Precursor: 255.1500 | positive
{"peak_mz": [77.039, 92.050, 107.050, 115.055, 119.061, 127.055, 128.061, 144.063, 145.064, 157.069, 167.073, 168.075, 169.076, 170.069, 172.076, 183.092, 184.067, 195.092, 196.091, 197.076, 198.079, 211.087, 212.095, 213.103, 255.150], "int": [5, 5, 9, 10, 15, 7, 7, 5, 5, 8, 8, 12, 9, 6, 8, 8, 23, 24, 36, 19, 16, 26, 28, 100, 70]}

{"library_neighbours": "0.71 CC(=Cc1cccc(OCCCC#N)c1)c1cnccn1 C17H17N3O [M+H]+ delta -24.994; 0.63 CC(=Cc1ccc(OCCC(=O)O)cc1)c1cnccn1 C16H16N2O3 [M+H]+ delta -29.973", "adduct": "[M+H]+", "neutral_mass": "254.1419", "formula": "C16H18N2O", "diagnostic_ions": "77.039 = phenyl", "groups": "benzene ring", "smiles": "c1cc(C=C(C)c2cnccn2)ccc1OC(C)C", "instrument": "Bruker timsTOF Pro 2", "collision_energy": "stepped 20/40/60 eV"}
